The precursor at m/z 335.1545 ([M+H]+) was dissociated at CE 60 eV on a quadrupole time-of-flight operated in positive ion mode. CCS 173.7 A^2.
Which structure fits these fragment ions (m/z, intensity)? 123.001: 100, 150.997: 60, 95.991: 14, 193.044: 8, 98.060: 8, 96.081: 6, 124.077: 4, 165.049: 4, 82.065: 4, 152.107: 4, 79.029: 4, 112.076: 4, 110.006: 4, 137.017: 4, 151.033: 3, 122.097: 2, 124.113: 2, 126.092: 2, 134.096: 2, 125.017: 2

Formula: C16H22N4O2S
Name: N-methyl-1-{3-[3-(thiophen-2-yl)-1,2,4-oxadiazol-5-yl]propyl}piperidine-4-carboxamide
Smiles: CNC(=O)C1CCN(CCCc2nc(-c3cccs3)no2)CC1
